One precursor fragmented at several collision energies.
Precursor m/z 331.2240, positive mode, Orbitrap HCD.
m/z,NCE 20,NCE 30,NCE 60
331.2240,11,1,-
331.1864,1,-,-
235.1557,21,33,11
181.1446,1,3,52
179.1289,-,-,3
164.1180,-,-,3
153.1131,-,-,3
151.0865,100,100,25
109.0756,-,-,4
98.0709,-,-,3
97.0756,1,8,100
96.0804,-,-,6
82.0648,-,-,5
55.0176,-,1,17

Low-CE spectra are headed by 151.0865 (C8H11N2O+); high-CE spectra are headed by 97.0756 (C5H9N2+).
Which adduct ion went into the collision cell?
[M+H]+
Molecular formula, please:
C17H26N6O
SMILES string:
CCn1cnnc1C1CCN(C(=O)CCn2nc(C)cc2C)CC1
What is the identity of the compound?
3-(3,5-DIMETHYL-1H-PYRAZOL-1-YL)-1-[4-(4-ETHYL-4H-1,2,4-TRIAZOL-3-YL)PIPERIDIN-1-YL]PROPAN-1-ONE
